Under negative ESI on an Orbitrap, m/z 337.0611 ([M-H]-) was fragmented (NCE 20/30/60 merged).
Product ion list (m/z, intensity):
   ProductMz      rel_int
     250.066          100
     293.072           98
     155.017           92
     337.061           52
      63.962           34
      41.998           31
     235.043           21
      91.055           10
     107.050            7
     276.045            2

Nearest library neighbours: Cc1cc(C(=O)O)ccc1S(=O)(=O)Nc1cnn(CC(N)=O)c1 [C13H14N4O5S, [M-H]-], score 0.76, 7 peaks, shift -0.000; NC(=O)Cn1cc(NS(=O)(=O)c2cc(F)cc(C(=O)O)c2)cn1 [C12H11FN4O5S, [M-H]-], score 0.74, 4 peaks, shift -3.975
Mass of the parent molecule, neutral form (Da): 338.0685
Which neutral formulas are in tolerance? C13H14N4O5S (-0.3 ppm), C13H20ClO6P (-0.7 ppm), C11H8F2N8O3 (-1.1 ppm); 58 CHNOPSFCl formulas within 5 ppm
Which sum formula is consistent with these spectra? C13H14N4O5S
Class-specific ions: 41.998 = cyanate
Double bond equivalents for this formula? 9
Structure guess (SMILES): Cc1cc(S(=O)(=O)Nc2cnn(CC(N)=O)c2)ccc1C(=O)O
Name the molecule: 4-{[1-(carbamoylmethyl)-1H-pyrazol-4-yl]sulfamoyl}-2-methylbenzoic acid
